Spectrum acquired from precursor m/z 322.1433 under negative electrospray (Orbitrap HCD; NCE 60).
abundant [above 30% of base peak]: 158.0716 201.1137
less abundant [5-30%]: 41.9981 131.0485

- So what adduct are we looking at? [M+Cl]-
- Formulas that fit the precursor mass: C15H29NS2 (-0.8 ppm), C14H25NO5 (+2.2 ppm), C15H21N5O (-2.5 ppm), C7H23ClFN9 (-3.5 ppm); 5 CHNOPSFCl formulas within 5 ppm
- Chemical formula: C15H21N5O
- Main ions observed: 201.1137 C11H13N4-, 158.0716 C9H8N3-, 131.0485 C7H5N3-, 41.9981 CNO-
